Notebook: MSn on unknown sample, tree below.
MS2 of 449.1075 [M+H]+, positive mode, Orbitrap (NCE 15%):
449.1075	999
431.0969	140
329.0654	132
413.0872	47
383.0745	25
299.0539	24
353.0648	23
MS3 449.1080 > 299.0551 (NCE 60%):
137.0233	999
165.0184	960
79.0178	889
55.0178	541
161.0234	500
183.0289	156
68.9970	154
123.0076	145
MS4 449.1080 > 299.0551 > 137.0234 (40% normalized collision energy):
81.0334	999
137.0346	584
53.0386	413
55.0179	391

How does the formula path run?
C21H21O11+ -(C5H10O5)-> C16H11O6+
formula	C21H20O11
np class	Shikimates and Phenylpropanoids; Flavonoids; Flavones
name	Orientin
smiles	O=c1cc(-c2ccc(O)c(O)c2)oc2c(C3OC(CO)C(O)C(O)C3O)c(O)cc(O)c12
